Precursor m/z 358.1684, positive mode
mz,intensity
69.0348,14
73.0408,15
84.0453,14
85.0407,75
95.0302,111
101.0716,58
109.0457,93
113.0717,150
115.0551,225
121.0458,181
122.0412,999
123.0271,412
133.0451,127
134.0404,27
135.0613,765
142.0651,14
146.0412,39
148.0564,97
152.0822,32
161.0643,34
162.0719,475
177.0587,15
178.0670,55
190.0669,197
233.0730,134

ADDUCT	[M+H]+
NEUTRAL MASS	357.1601
FORMULA	C18H20FN5O2
SMILES	O=C(NCCCn1ccnc1)NCCc1coc(-c2ccc(F)cc2)n1
INSTRUMENT	Bruker timsTOF Pro 2
COLLISION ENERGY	60 eV
CCS	179.7
